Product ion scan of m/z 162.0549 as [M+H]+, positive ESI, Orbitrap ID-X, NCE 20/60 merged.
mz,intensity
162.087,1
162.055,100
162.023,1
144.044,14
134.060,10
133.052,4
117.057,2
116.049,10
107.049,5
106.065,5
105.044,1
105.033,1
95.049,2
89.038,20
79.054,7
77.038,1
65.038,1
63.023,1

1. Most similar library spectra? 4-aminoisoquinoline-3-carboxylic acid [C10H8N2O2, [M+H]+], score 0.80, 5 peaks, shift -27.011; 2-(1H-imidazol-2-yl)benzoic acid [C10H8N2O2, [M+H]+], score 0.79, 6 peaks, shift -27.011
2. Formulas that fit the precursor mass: C9H7NO2 (-0.3 ppm), C4H8ClN5 (+5.0 ppm)
3. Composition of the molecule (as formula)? C9H7NO2
4. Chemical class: Quinolines and derivatives
5. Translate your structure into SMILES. Oc1cnc2c(O)cccc2c1
6. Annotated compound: Jineol
7. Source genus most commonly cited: Scolopendra
